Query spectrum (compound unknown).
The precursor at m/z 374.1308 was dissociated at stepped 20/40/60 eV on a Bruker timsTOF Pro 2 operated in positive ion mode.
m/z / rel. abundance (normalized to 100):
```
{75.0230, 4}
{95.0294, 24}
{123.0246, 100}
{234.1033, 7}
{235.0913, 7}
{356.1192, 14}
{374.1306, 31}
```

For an [M+H]+ ion, the uncharged species has mass 374.1308 - 1.0073 = 373.1235 Da.
Formula: C22H16FN3O2, +2.3 ppm, RDBE 16 (one of 105 candidates at 10 ppm).
What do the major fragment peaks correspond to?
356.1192 C22H15FN3O+, loss of water (H2O)
123.0246 C7H4FO+, loss of C15H13N3O
95.0294 C6H4F+, loss of C16H13N3O2
75.0230 C6H3+, loss of C16H14FN3O2
Matched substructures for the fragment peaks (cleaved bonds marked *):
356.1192 *c1nc2ccccc2nc1-c1cc(C)ccc1NC(=O)c1cccc(F)c1
123.0246 *C(=O)c1cccc(F)c1
95.0294 *c1cccc(F)c1
75.0230 *c1cccc(*)c1
Which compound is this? 3-fluoro-N-[2-(3-hydroxyquinoxalin-2-yl)-4-methylphenyl]benzamide, C22H16FN3O2, SMILES Cc1ccc(NC(=O)c2cccc(F)c2)c(-c2nc3ccccc3nc2O)c1.
A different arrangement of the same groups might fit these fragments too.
